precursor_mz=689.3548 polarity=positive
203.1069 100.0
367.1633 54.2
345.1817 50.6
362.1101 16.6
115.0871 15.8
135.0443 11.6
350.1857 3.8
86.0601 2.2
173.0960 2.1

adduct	[2M+H]+
neutral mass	344.1736
formula	C19H24N2O4
fragments	345.1817 C19H25N2O4+, 203.1069 C13H15O2+, 115.0871 C5H11N2O+
rdbe	9
smiles	O=C1CCN(C(=O)C2(c3ccc4c(c3)OCO4)CCCCC2)CCN1
instrument	Bruker timsTOF Pro 2
collision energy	stepped 20/40/60 eV
ccs	255.2
